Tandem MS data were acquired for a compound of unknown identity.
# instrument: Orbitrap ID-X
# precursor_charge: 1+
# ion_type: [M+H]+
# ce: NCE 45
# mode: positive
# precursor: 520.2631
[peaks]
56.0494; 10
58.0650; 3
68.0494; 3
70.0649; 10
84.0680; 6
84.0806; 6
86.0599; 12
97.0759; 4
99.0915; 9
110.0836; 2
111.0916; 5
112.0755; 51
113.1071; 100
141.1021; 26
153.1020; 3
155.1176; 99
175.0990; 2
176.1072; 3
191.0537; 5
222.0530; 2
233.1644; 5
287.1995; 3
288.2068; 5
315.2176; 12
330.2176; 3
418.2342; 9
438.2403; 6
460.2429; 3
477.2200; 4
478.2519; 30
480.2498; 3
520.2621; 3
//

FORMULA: C25H32F3N7O2
SMILES: CC(=O)N1CCN(CCOc2ccc(C3CCN(C4=Nn5c(nnc5C(F)(F)F)CC4)CC3)cc2)CC1
